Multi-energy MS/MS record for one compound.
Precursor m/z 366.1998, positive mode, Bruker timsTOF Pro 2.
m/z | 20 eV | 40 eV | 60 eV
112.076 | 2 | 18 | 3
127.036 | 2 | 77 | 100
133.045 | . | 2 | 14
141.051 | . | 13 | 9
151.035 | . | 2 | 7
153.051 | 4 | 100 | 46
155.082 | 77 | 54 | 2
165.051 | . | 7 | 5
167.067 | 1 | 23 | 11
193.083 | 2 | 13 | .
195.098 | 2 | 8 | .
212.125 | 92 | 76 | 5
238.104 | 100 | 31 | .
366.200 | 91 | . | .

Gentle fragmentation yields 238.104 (C13H14F2NO+) as the main ion, while stronger fragmentation makes 127.036 (C7H5F2+) the main ion.
- Which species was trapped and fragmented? [M+H]+
- Major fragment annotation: 238.104 C13H14F2NO+; 212.125 C12H16F2N+; 193.083 C12H11F2+; 167.067 C10H9F2+; 155.082 C7H11N2O2+; 153.051 C9H7F2+; 141.051 C8H7F2+; 133.045 C9H6F+
- Give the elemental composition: C19H25F2N3O2
- Output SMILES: C1CN(C(=O)NCC2(C)CCC(=O)N2)CCC1Cc1cc(F)cc(F)c1
